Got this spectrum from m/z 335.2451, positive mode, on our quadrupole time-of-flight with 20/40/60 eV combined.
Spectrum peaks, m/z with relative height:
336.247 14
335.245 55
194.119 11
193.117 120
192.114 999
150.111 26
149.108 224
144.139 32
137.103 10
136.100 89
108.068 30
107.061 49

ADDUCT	[M+H]+
FRAGMENTS	192.114 C10H14N3O+; 149.108 C9H13N2+; 144.139 C8H18NO+; 136.100 C8H12N2+; 107.061 C6H7N2+
FORMULA	C18H30N4O2
GROUPS	urea, piperidine, imidazole
SMILES	CCOCC1CCCN(C(=O)NCCc2cn3c(n2)CCCC3)C1
